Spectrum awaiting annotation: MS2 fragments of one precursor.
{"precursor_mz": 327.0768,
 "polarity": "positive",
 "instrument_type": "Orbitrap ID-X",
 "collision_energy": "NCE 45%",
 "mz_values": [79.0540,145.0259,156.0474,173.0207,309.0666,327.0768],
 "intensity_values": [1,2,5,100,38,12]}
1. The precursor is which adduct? [M+H]+
2. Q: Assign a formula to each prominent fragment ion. 309.0666 C15H12F3N2S+; 173.0207 C8H4F3O+
3. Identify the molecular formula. C15H13F3N2OS
4. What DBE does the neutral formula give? 9
5. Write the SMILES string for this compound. O=C(Nc1nc2c(s1)CCCC2)c1cccc(C(F)(F)F)c1
